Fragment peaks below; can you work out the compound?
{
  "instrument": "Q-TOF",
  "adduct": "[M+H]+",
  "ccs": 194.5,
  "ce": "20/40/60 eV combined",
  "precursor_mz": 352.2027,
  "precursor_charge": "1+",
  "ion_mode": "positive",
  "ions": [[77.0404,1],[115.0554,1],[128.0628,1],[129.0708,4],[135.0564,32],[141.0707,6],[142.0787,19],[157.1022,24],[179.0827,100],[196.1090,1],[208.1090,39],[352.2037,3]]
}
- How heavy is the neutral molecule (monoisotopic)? 351.1947
- Elemental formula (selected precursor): C21H26N3O2+
- Assign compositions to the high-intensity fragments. 208.1090 C10H14N3O2+; 179.0827 C9H11N2O2+; 135.0564 C7H7N2O+
- Identify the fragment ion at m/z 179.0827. C9H11N2O2+
- Proposed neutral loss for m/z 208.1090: C11H12
- Elemental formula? C21H25N3O2
- How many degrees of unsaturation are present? 11
- Which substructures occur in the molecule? amide, benzene ring, pyrazole
- Translate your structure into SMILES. Cc1cccc(C2=CCN(C(=O)c3n[nH]c4c3CC(C)OC4C)CC2)c1
